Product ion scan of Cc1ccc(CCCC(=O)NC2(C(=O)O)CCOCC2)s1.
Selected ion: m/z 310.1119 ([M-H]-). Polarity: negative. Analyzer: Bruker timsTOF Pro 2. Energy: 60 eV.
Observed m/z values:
84.0450 6 C4H6NO-
96.0039 3 C5H4S-
96.0454 5 C5H6NO-
109.0119 6 C6H5S-
112.0753 6 C6H10NO-
124.0757 3 C7H10NO-
144.0664 100 C6H10NO3-
154.0859 2 C8H12NO2-
